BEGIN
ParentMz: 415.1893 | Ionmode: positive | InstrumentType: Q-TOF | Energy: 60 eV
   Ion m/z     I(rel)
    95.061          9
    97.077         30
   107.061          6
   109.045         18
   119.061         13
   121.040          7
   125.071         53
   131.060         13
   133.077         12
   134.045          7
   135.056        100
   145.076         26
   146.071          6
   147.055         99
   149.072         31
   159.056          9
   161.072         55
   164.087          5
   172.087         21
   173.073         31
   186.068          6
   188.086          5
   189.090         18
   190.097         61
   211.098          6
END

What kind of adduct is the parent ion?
[M+H]+
Neutral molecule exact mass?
414.1816
Proposed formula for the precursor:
C20H24FN6O3+
What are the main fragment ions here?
190.097 C10H12N3O+; 172.087 C10H10N3+; 147.055 C8H7N2O+; 145.076 C9H9N2+; 131.060 C8H7N2+; 125.071 C6H9N2O+; 109.045 C7H6F+; 97.077 C5H9N2+
State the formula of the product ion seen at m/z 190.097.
C10H12N3O+
Loss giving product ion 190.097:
C10H12FN3O2
Is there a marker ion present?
109.045 = fluorobenzyl
What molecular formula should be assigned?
C20H23FN6O3
DBE:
12
Groups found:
amide, aniline nitrogen, urea, benzene ring, pyridine, piperazine, aryl fluoride
Please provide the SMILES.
NC(=O)c1cccnc1N1CCN(C(=O)CNC(=O)NCc2ccc(F)cc2)CC1
